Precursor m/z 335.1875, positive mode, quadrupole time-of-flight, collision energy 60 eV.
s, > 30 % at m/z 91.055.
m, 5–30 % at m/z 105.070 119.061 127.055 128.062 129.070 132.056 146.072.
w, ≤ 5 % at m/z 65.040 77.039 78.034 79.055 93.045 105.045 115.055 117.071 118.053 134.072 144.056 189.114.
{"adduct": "[M+H]+", "formula": "C20H22N4O", "smiles": "N#Cc1ccc(N2CCN(C(=O)CCCc3ccccc3)CC2)cn1"}
